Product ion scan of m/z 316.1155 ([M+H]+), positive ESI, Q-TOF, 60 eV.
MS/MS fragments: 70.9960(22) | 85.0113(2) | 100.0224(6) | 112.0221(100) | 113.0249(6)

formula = C13H21N3O2S2
groups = tertiary amine; sulfonamide; piperazine; thiazole
name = 1-cyclopropylmethanesulfonyl-4-[(2-methyl-1,3-thiazol-5-yl)methyl]piperazine
smiles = N1(S(=O)(=O)CC2CC2)CCN(Cc2cnc(C)s2)CC1
